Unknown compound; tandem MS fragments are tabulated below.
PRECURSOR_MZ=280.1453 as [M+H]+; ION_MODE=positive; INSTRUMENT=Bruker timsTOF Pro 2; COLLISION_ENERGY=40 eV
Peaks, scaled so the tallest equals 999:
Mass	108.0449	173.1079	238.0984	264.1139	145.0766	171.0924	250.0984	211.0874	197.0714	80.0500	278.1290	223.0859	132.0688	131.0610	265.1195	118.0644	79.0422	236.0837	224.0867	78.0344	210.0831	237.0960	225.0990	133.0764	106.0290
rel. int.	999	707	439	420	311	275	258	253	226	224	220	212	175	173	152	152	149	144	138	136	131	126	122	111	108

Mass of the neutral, [M+H]+ basis: 280.1453 - 1.0073 = 279.1380 Da
The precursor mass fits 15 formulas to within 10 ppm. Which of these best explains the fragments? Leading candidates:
C9H19ClFN7 +2.1 ppm, 75%
C17H17N3O +3.1 ppm, 87%
C7H15F2N9O +4.5 ppm, 87%
Equal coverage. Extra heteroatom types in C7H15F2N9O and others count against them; C17H17N3O stands (+3.1 ppm, RDBE 11).
What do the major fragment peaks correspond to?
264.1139 C16H14N3O+, loss of CH4
250.0984 C15H12N3O+, loss of C2H6
238.0984 C14H12N3O+, loss of C3H6
173.1079 C11H13N2+, loss of C6H5NO
171.0924 C11H11N2+, loss of C6H7NO
145.0766 C9H9N2+, loss of C8H9NO
108.0449 C6H6NO+, loss of C11H12N2
The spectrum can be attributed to 1-cyclopropyl-4-(pyridine-3-carbonyl)-1,2,3,4-tetrahydroquinoxaline, C17H17N3O, O=C(c1cccnc1)N1CCN(C2CC2)c2ccccc21.
